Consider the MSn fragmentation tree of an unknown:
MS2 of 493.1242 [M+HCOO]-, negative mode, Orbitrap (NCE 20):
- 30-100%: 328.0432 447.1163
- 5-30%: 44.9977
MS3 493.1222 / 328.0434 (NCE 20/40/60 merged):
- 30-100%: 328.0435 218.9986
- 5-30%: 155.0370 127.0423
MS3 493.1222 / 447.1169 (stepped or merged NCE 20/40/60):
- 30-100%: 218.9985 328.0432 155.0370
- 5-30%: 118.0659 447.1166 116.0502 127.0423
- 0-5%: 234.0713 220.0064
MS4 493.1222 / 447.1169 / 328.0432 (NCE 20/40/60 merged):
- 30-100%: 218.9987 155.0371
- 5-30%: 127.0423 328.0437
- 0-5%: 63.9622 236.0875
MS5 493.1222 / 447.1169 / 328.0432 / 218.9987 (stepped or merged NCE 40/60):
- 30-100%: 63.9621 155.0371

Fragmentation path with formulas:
C26H22FN2O5S-, minus CH2O2 gives C25H20FN2O3S-
1. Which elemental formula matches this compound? C25H21FN2O3S
2. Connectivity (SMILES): O=C(CS(=O)(=O)c1cn(Cc2ccc(F)cc2)c2ccccc12)N1CCc2ccccc21
